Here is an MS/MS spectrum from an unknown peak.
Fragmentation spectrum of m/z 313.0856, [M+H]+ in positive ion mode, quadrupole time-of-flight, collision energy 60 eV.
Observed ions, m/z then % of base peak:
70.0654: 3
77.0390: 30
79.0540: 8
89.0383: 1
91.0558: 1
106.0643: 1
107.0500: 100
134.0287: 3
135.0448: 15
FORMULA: C13H16N2O5S
SMILES: O=C(CN1CCCS1(=O)=O)NCc1ccc(C(=O)O)cc1
